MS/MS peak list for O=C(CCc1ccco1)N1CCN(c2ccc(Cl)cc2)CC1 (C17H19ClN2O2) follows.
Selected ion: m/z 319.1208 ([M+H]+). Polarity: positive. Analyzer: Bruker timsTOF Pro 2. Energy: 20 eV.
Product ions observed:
mz = 81.0342, y = 6
mz = 192.1029, y = 2
mz = 197.0847, y = 100
mz = 276.0795, y = 6
mz = 319.1215, y = 39
